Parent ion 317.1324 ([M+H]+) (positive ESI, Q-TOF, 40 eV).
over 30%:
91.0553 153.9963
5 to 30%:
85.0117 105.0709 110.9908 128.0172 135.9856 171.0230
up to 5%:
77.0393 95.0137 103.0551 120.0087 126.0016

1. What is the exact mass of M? 316.1245
2. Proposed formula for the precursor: C17H21N2O2S+
3. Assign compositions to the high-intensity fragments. 153.9963 C6H4NO2S+; 128.0172 C5H6NOS+; 110.9908 C5H3OS+; 91.0553 C7H7+; 85.0117 C4H5S+
4. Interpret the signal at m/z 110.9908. C5H3OS+
5. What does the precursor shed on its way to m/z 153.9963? C11H17N
6. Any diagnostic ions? 91.0553 = benzyl/tropylium
7. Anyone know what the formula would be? C17H20N2O2S
8. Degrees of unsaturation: 9
9. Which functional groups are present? amide; benzene ring; thiophene
10. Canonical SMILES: CC(C)(CNC(=O)c1cc(C(N)=O)cs1)Cc1ccccc1
